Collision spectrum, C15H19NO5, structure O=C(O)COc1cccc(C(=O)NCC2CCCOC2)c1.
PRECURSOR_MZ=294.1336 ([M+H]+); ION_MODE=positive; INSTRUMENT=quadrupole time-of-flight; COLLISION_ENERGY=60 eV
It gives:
> 30 % | 75.024 [C6H3+]; 77.039 [C6H5+]; 81.034 [C5H5O+]; 92.026 [C6H4O+]; 109.029 [C6H5O2+]; 121.029 [C7H5O2+]; 151.040 [C8H7O3+]; 179.037 [C12H5NO+]
CCS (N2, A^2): 170.3
